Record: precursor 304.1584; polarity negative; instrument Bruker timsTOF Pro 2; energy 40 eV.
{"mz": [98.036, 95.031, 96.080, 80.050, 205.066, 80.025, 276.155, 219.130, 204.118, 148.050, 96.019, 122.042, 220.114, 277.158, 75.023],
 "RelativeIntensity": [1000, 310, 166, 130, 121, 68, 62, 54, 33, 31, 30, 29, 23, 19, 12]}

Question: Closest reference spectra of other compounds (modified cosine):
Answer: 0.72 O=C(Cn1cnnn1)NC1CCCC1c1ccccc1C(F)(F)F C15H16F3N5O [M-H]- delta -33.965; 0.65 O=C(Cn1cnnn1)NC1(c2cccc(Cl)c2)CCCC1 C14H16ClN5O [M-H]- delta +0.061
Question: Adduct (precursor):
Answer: [M-H]-
Question: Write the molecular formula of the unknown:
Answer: C15H20FN5O
Question: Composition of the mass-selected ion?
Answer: C15H19FN5O-
Question: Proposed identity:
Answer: N-[1-(4-fluorophenyl)-3,3-dimethylbutyl]-2-(1H-1,2,3,4-tetrazol-1-yl)acetamide
Question: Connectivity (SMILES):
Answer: CC(C)(C)CC(NC(=O)Cn1cnnn1)c1ccc(F)cc1
